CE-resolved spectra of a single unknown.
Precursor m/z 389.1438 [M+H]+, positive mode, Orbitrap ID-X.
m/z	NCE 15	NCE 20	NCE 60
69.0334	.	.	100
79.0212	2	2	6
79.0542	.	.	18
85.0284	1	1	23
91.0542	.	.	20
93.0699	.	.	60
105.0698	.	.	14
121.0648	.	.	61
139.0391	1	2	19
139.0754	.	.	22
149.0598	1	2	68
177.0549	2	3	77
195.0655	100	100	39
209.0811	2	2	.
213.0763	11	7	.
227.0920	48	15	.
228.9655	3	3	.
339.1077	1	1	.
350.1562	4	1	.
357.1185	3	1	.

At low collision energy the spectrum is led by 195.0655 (C10H11O4+); at high energy, 69.0334 (C4H5O+) takes over.
{"formula": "C17H24O10", "class": "Lipids and lipid-like molecules > Prenol lipids > Terpene glycosides", "np_class": "Terpenoids > Monoterpenoids > Iridoids monoterpenoids", "smiles": "COC(=O)C1=COC(OC2OC(CO)C(O)C(O)C2O)C2C(C)CC(=O)C12", "name": "Verbenalin"}
